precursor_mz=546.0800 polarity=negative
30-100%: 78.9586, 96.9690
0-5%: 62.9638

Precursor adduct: [M-H]-
Formulas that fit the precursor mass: C22H20Cl2FN9OS (0.0 ppm), C19H31ClNO9PS2 (+1.2 ppm), C23H20F2N5O5PS (-3.3 ppm), C25H12F3N7O5 (+3.8 ppm); 324 CHNOPSFCl formulas within 5 ppm
Which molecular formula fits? C23H20F2N5O5PS
Assigned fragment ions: 96.9690 H2O4P-, 78.9586 O3P-, 62.9638 O2P-
Anyone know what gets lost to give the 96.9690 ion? C23H17F2N5OS
Which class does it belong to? Benzene and substituted derivatives / Phenylpropanes
Give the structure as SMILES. CC(c1nc(-c2ccc(C#N)cc2)cs1)C(Cn1cncn1)(OCOP(=O)(O)O)c1ccc(F)cc1F
Putative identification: Fosravuconazole
MS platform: Orbitrap ID-X, MSn scans merged into one pseudo-MS2
Energy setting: stepped or merged NCE 15/20/40/60
